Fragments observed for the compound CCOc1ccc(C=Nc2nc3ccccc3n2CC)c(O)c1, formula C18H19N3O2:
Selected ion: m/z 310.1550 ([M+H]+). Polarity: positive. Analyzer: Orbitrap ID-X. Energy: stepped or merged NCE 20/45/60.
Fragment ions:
# over 30%
95.012 310.155
# 5 to 30%
133.076 172.087 178.087 199.123 227.082 282.124
